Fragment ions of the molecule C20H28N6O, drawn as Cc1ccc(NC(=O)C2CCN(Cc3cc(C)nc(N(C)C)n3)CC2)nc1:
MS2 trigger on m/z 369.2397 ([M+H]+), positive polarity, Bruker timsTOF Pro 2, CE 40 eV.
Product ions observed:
261.171 100 C14H21N4O+
243.161 11 C14H19N4+
233.176 32 C13H21N4+
179.129 9 C9H15N4+
151.111 37
150.103 12 C8H12N3+
138.103 22 C7H12N3+
109.076 11 C6H9N2+
